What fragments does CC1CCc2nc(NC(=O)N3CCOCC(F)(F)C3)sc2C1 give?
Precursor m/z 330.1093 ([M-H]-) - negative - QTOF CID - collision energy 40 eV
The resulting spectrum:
high, >30%: [78.036, 167.065 [C8H11N2S-], 310.104 [C14H17FN3O2S-]]
mid, 5-30%: [66.036, 86.041 [C4H5FN-], 98.041 [C5H5FN-], 116.051 [C5H7FNO-], 165.049 [C5H7F2N2O2-]]
